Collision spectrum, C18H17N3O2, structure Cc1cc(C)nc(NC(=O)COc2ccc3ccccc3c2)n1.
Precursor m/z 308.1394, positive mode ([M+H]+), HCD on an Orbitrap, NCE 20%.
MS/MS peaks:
123.079 [4]; 124.087 [46]; 136.087 [3]; 157.065 [4]; 164.082 [100]; 165.090 [23]; 185.060 [2]; 290.129 [10]; 308.139 [82]
